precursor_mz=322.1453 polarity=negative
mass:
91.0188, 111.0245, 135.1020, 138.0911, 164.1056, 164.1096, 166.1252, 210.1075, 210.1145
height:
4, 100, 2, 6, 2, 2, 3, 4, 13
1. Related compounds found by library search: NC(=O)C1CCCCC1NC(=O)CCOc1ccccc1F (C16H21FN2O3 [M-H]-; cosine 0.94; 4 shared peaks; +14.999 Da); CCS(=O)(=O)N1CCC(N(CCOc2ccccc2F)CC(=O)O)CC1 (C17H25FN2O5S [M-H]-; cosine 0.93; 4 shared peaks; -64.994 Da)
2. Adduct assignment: [M-H]-
3. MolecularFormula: C17H22FNO4
4. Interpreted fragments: 138.0911 C8H12NO-; 91.0188 C6H3O-
5. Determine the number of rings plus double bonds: 7
6. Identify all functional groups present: carboxylic acid, amide, benzene ring, piperidine, aryl fluoride
7. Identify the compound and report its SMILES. O=C(O)CCC1CCCN(C(=O)CCOc2ccc(F)cc2)C1
8. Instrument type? Bruker timsTOF Pro 2
9. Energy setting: 40 eV
10. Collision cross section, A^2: 262.6
